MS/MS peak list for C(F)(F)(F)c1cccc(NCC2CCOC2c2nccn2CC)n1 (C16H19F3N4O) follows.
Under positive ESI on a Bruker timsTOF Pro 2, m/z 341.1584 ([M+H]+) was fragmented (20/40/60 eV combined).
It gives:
167.119 (999), 341.159 (497), 121.077 (217), 137.108 (173), 175.049 (161), 149.108 (146), 155.042 (129), 179.119 (86), 136.100 (81), 128.031 (48), 109.076 (45), 82.053 (43), 135.092 (33), 119.061 (28), 108.069 (27), 106.053 (25)
